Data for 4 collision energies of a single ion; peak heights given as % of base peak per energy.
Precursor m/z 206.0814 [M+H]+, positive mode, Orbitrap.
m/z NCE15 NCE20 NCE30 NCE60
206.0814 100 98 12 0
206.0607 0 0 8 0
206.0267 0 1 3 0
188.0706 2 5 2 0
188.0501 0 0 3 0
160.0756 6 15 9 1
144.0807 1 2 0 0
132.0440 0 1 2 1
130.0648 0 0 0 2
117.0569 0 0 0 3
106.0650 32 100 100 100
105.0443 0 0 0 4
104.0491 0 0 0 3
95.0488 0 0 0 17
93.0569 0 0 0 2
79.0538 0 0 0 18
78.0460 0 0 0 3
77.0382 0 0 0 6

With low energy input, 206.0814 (C11H12NO3+) is the prominent product ion; with high energy input, 106.0650 (C7H8N+) is.
Formula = C11H11NO3
Smiles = O=C(O)C1CC(=O)N(c2ccccc2)C1
